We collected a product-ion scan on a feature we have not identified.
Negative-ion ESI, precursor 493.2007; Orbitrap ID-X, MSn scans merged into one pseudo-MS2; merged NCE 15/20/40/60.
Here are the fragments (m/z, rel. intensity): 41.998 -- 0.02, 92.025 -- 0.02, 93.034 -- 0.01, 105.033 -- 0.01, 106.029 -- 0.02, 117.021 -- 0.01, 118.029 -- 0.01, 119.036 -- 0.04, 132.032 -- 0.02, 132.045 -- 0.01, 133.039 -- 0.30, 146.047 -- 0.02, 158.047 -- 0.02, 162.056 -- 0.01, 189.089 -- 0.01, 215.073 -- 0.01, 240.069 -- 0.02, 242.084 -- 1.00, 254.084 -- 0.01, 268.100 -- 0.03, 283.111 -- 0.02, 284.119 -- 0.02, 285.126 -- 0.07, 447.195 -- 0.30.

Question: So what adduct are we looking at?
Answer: [M+HCOO]-
Question: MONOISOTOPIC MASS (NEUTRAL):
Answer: 448.2023
Question: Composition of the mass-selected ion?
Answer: C25H26FN6O4-
Question: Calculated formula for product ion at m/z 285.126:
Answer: C14H14FN6-
Question: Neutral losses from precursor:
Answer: CH2O2 (formic acid from the adduct) to 447.195
Question: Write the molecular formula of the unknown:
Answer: C24H25FN6O2
Question: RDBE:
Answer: 15
Question: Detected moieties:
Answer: amide; benzene ring; pyrazole; pyrimidine; aryl fluoride
Question: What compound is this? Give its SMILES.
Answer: CC(C)Oc1ccc(C(=O)NCCn2ncc3c(NCc4ccc(F)cc4)ncnc32)cc1
